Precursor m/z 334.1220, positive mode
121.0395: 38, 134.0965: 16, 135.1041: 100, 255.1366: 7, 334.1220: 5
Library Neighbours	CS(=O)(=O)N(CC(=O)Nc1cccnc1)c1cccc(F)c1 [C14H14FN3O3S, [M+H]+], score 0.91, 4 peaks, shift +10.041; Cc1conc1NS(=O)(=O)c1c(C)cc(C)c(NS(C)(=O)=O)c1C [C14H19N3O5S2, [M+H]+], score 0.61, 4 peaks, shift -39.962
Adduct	[M+H]+
Neutral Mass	333.1147
Formula	C16H19N3O3S
Precursor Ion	C16H20N3O3S+
Fragments	135.1041 C9H13N+; 134.0965 C9H12N+; 121.0395 C6H5N2O+
Smiles	Cc1ccc(C)c(N(CC(=O)Nc2cccnc2)S(C)(=O)=O)c1
Name	2-[2,5-dimethyl(methylsulfonyl)anilino]-N-(3-pyridinyl)acetamide
Instrument	Orbitrap ID-X
Collision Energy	30% (normalized)
